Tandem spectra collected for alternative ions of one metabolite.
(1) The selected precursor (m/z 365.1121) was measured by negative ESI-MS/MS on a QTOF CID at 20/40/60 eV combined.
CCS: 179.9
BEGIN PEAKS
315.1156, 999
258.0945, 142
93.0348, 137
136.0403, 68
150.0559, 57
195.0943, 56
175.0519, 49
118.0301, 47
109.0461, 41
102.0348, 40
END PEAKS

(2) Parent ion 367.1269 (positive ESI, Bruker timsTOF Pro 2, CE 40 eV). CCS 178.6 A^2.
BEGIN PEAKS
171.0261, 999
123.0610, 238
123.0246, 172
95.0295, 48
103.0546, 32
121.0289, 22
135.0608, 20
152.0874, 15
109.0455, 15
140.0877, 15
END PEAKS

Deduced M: 366.1194 from 365.1121 as [M-H]-, 366.1196 from 367.1269 as [M+H]+.
{"formula": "C18H17F3N2O3", "fragments": "from the [M+H]+ precursor, 123.0610 C8H8F+; 123.0246 C7H4FO+; 103.0546 C8H7+; 95.0295 C6H4F+", "smiles": "O=C(CNC(=O)c1ccccc1OC(F)F)NCCc1ccc(F)cc1"}
